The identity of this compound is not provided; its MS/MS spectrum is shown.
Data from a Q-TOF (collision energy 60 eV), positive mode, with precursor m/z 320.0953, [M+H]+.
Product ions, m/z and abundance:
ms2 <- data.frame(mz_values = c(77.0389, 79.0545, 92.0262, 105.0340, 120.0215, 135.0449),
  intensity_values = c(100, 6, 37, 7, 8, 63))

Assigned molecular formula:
C16H17NO4S
Which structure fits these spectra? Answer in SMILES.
COc1ccccc1C(=O)NCCS(=O)(=O)c1ccccc1
Compound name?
N-[2-(benzenesulfonyl)ethyl]-2-methoxybenzamide
